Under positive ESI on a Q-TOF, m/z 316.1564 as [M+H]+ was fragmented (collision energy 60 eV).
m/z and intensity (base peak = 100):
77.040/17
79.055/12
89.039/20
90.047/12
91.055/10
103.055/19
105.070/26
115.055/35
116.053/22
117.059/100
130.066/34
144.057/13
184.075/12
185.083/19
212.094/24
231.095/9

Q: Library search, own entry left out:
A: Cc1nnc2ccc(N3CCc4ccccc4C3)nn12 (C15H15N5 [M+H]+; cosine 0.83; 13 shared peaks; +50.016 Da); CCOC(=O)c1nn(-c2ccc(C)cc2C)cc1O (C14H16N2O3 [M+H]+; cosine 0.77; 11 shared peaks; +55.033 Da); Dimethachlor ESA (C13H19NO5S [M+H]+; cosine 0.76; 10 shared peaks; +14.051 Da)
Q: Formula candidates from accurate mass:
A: C19H17N5 (+2.3 ppm), C13H27F2NOS2 (-3.5 ppm), C14H23FN3O2P (-6.6 ppm), C16H21N5S (-8.4 ppm); 33 CHNOPSFCl formulas within 10 ppm
Q: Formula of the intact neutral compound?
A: C19H17N5
Q: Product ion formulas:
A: 212.094 C11H10N5+, 185.083 C10H9N4+, 130.066 C9H8N+, 117.059 C8H7N+, 115.055 C9H7+, 105.070 C8H9+, 103.055 C8H7+, 89.039 C7H5+
Q: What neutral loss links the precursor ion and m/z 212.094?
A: C8H8
Q: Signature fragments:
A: 77.040 = phenyl
Q: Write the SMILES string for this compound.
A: Cc1nnc2c3ccccc3c(N3CCc4ccccc4C3)nn12
